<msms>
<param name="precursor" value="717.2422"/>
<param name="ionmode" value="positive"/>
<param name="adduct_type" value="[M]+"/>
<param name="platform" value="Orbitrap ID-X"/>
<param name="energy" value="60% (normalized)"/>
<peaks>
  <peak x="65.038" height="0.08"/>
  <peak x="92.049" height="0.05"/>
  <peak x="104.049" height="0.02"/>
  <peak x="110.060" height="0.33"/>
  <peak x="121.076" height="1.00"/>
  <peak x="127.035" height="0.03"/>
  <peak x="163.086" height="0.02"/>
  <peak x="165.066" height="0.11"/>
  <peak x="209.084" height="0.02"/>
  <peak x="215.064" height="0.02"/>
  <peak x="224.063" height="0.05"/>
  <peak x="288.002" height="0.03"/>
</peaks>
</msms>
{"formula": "C35H35F2N8O5S+", "class": "Amino acids, peptides, and analogues", "smiles": "CNCC(=O)OCc1cccnc1N(C)C(=O)OC(C)[n+]1cnn(CC(O)(c2cc(F)ccc2F)C(C)c2nc(-c3ccc(C#N)cc3)cs2)c1", "name": "Isavuconazonium"}
